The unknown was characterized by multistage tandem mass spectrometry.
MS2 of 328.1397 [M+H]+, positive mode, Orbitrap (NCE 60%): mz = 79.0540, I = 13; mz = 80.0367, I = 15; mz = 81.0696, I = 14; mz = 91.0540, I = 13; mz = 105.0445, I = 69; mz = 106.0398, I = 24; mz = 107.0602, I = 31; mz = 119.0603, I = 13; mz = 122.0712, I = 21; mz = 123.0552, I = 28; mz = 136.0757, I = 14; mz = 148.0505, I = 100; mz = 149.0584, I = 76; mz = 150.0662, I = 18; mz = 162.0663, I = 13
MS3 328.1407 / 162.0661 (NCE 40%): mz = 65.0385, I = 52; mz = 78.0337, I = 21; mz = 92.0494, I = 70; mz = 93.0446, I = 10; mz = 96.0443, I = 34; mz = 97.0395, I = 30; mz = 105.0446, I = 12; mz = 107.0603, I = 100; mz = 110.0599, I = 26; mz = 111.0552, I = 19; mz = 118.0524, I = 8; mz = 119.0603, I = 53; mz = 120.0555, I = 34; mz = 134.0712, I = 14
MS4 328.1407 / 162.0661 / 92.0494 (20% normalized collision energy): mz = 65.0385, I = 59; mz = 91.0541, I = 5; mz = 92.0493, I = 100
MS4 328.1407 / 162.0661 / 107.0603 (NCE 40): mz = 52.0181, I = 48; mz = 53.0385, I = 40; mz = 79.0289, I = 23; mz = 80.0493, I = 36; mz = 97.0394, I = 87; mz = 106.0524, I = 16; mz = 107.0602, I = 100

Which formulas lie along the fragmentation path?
C16H18N5O3+, minus C8H10N2O2 gives C8H8N3O+, minus C2H2N2O gives C6H6N+
C16H18N5O3+, minus C8H10N2O2 gives C8H8N3O+, minus C2HNO gives C6H7N2+
FORMULA	C16H17N5O3
SMILES	CC1(c2cnccn2)NC(=O)N(Cc2noc3c2CCCC3)C1=O
